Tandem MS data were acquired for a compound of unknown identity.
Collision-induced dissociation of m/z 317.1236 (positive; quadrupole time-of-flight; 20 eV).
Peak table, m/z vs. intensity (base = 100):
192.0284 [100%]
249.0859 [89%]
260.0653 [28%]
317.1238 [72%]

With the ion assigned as [M+H]+, the free molecule has mass 317.1236 - 1.0073 = 316.1163.
Taking C16H17FN4S from the 52 candidates at 10 ppm (+1.7 ppm error, RDBE 10).
Key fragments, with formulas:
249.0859 C13H14FN2S+, loss of C3H4N2
192.0284 C10H7FNS+, loss of C6H11N3
Rough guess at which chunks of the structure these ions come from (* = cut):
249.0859 *CC(C)NCc1csc(-c2ccccc2F)n1
192.0284 *Cc1csc(-c2ccccc2F)n1
Identified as CC(Cn1cccn1)NCc1csc(-c2ccccc2F)n1 (molecular formula C16H17FN4S).
